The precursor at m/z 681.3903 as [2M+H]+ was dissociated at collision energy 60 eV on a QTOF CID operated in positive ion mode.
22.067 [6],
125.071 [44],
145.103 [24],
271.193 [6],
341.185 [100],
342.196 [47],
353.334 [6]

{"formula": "C19H24N4O2", "smiles": "Cc1noc(C2CCN(C(=O)NC3CCc4ccccc4CC3)C2)n1"}
